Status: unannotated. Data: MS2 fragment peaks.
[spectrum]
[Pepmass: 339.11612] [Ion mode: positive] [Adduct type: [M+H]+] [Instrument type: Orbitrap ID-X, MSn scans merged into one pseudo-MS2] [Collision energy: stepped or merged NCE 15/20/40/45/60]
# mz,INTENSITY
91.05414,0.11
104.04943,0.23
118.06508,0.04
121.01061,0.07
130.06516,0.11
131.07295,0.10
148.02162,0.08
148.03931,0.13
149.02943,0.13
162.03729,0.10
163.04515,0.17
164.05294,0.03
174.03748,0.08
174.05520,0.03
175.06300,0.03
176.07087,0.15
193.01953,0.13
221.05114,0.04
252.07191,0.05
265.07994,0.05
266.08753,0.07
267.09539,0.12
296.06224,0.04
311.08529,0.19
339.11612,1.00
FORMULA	C19H18N2O2S
CLASS	Organic nitrogen compounds > Organonitrogen compounds > Amines
SMILES	CCOC(=O)c1ccc(N(C)c2csc(-c3ccccc3)n2)cc1
NAME	Neuropathiazol
